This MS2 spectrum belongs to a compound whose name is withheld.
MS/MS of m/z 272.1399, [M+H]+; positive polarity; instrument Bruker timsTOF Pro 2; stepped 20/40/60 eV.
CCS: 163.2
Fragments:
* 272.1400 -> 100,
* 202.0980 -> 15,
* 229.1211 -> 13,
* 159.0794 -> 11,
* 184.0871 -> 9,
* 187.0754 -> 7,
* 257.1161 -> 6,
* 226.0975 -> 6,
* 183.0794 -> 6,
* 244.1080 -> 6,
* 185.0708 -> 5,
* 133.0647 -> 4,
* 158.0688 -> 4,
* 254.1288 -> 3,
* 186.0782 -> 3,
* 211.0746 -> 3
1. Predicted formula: C15H17N3O2
2. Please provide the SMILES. n1c(-c2ccc(OC)cc2)ccnc1NC1CCOC1
